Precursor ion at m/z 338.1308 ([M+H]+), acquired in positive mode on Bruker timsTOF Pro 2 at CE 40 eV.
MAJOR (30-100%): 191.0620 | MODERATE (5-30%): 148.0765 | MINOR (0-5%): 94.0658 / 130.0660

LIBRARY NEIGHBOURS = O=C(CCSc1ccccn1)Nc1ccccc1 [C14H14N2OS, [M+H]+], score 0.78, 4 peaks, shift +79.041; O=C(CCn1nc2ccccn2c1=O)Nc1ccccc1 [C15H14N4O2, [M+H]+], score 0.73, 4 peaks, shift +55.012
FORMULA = C19H16FN3O2
FRAGMENTS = 191.0620 C10H8FN2O+
GROUPS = amide, benzene ring, aryl fluoride
SMILES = c1cc(-c2ccc(=O)n(CCC(=O)Nc3ccccc3)n2)ccc1F
